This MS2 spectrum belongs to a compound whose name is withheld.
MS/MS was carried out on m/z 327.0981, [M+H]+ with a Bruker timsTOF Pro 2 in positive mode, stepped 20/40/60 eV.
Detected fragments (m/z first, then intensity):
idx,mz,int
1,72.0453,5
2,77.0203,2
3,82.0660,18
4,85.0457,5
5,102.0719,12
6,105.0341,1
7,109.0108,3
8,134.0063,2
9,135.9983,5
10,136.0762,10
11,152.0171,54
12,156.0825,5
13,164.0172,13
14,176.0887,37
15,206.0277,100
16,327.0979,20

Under [M+H]+, neutral M equals 327.0981 - 1.0073 = 326.0908 Da.
Formula: C15H16F2N2O2S, +2.4 ppm, RDBE 8 (one of 78 candidates at 10 ppm).
Which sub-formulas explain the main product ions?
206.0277 C10H8NO2S+, loss of C5H9F2N
176.0887 C8H12F2NO+, loss of C7H5NOS
156.0825 C8H11FNO+, loss of C7H6FNOS
136.0762 C8H10NO+, loss of C7H7F2NOS
102.0719 C5H9FN+, loss of C10H8FNO2S
85.0457 C5H6F+, loss of C10H11FN2O2S
82.0660 C5H8N+, loss of C10H9F2NO2S
72.0453 C3H6NO+, loss of C12H11F2NOS
Fragment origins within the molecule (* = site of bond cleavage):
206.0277 *C(=O)CCn1sc2ccccc2c1=O
176.0887 *CCC(=O)NC1(C)CC(F)(F)C1
72.0453 *CCC(=O)N*
Record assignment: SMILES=CC1(NC(=O)CCn2sc3ccccc3c2=O)CC(F)(F)C1; formula=C15H16F2N2O2S
